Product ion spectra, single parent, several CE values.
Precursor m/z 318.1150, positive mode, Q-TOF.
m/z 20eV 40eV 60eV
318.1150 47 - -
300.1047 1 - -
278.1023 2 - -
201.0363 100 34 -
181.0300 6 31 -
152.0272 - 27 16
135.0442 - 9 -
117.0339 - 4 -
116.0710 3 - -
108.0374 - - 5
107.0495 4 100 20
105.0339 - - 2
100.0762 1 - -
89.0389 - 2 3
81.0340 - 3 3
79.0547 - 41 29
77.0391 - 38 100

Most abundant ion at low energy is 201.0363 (C9H7F2O3+); at high energy it is 77.0391 (C6H5+).
Question: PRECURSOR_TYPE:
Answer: [M+H]+
Question: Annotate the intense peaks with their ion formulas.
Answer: 201.0363 C9H7F2O3+; 181.0300 C9H6FO3+; 152.0272 C8H5FO2+; 107.0495 C7H7O+; 79.0547 C6H7+; 77.0391 C6H5+
Question: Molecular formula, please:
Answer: C14H17F2NO5
Question: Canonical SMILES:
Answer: CN(Cc1ccc(CO)c2c1OC(F)(F)O2)C1COCC1O
Question: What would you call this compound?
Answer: (3S,4R)-4-({[2,2-difluoro-7-(hydroxymethyl)-1,3-dioxaindan-4-yl]methyl}(methyl)amino)oxolan-3-ol
